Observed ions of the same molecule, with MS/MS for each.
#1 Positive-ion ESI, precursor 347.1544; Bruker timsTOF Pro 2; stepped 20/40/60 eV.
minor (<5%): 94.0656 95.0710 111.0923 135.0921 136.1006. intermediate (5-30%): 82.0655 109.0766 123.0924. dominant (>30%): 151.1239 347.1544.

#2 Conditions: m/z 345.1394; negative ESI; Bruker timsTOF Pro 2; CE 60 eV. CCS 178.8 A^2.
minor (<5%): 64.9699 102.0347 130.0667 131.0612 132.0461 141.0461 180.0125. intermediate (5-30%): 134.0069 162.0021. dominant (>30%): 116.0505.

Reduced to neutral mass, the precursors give 346.1471 from 347.1544 as [M+H]+; 346.1467 from 345.1394 as [M-H]-.
1. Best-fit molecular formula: C17H22N4O2S
2. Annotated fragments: from the [M-H]- precursor, 180.0125 C8H6NO2S-, 162.0021 C8H4NOS-, 134.0069 C7H4NS-, 131.0612 C8H7N2-, 116.0505 C8H6N-
3. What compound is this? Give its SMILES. Cc1ccc(C#N)cc1S(=O)(=O)NC(C)Cc1c(C)nn(C)c1C
